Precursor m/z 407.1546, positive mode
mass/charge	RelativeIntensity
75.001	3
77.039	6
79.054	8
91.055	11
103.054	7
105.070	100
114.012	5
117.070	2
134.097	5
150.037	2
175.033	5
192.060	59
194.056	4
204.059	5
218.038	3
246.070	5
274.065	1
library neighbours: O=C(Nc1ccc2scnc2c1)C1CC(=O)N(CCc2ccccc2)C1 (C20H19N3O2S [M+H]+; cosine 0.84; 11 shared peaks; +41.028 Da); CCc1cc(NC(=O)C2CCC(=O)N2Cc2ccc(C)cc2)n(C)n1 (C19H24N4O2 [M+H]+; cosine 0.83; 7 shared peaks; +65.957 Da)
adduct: [M+H]+
candidate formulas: C22H22N4O2S (+2.4 ppm), C15H27N4O5PS (+8.2 ppm), C13H32Cl2N6S2 (-8.3 ppm), C16H33ClFO4PS (-9.0 ppm); 167 CHNOPSFCl formulas within 10 ppm
formula: C22H22N4O2S
precursor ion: C22H23N4O2S+
fragments: 192.060 C9H10N3S+, 105.070 C8H9+, 103.054 C8H7+, 91.055 C7H7+, 79.054 C6H7+
diagnostic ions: 91.055 = benzyl/tropylium; 77.039 = phenyl
smiles: N(C(=O)C1CC(=O)N(CCc2ccccc2)C1)c1nnc(Cc2ccccc2)s1
name: N-(5-benzyl-1,3,4-thiadiazol-2-yl)-5-oxo-1-(2-phenylethyl)pyrrolidine-3-carboxamide
instrument: Bruker timsTOF Pro 2
collision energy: 60 eV
ccs: 195.5
